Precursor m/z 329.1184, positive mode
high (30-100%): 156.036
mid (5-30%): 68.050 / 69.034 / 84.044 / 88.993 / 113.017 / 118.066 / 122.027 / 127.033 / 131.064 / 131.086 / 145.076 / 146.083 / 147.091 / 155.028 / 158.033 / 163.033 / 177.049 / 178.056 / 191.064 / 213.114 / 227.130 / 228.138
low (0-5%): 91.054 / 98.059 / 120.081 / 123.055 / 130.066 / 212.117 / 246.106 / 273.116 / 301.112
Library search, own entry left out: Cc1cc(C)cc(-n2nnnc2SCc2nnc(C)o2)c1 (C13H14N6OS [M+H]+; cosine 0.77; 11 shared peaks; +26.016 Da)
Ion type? [M+H]+
What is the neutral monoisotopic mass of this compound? 328.1106
Candidate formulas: C19H17FO4 (+0.1 ppm), C12H25O6PS (+0.5 ppm), C15H16N6OS (+1.5 ppm), C13H26FO2PS2 (+4.7 ppm); 65 CHNOPSFCl formulas within 10 ppm
Predicted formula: C15H16N6OS
What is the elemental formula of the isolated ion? C15H17N6OS+
Q: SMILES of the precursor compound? Cc1ccc(C)c(-n2nnnc2SCc2nnc(C3CC3)o2)c1
Annotated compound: 5-{[(5-cyclopropyl-1,3,4-oxadiazol-2-yl)methyl]sulfanyl}-1-(2,5-dimethylphenyl)-1H-1,2,3,4-tetrazole
Instrument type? Bruker timsTOF Pro 2
CE: 20/40/60 eV combined
CCS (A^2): 179.7
